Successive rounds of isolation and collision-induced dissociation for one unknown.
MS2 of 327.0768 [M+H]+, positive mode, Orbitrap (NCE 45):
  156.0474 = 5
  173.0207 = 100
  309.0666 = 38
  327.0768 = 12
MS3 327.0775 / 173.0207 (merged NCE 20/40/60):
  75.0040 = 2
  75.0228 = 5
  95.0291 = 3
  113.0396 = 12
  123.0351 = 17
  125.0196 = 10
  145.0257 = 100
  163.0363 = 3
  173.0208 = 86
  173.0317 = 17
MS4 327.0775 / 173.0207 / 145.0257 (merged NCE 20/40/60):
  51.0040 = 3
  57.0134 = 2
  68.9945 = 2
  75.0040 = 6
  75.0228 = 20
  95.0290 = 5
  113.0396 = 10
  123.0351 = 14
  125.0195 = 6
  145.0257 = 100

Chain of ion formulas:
C15H14F3N2OS+, minus C7H10N2S gives C8H4F3O+, minus CO gives C7H4F3+
formula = C15H13F3N2OS
smiles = O=C(Nc1nc2c(s1)CCCC2)c1cccc(C(F)(F)F)c1
